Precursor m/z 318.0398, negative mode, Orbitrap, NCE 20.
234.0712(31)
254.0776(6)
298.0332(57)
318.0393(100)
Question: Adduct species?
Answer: [M-H]-
Question: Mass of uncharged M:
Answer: 319.0479
Question: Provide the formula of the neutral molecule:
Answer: C16H11F2NO2S
Question: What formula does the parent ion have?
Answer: C16H10F2NO2S-
Question: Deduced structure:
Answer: O=S(=O)(Nc1ccc2ccccc2c1)c1c(F)cccc1F
